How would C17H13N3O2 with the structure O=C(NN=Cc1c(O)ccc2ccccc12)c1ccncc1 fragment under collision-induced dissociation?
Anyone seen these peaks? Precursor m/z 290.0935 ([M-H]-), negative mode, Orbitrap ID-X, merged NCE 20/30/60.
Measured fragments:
41.9981 49 CNO-
121.0403 61 C6H5N2O-
140.0504 4 C10H6N-
143.0500 16 C10H7O-
167.0611 9 C11H7N2-
168.0451 42 C11H6NO-
244.0771 3
290.0925 100 C17H12N3O2-
